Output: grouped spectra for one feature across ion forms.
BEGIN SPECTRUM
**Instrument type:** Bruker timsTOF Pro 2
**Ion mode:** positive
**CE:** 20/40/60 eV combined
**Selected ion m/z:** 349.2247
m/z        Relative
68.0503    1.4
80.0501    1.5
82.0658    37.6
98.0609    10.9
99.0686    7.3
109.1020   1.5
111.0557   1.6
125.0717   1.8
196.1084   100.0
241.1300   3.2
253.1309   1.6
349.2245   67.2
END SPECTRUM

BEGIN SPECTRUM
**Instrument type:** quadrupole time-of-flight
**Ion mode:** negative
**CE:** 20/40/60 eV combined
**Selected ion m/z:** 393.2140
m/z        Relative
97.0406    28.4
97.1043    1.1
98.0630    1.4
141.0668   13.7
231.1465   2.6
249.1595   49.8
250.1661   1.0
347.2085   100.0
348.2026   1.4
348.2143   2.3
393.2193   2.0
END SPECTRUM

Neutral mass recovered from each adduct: 348.2174 from 349.2247 as [M+H]+, 348.2158 from 393.2140 as [M+HCOO]-.
1. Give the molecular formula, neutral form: C18H28N4O3
2. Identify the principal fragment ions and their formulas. from the [M+H]+ precursor, 241.1300 C10H17N4O3+; 196.1084 C9H14N3O2+; 98.0609 C5H8NO+; 82.0658 C5H8N+
3. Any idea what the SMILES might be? Cn1cc(OC2CN(CC(=O)NCCC3=CCCCC3)CC2O)cn1
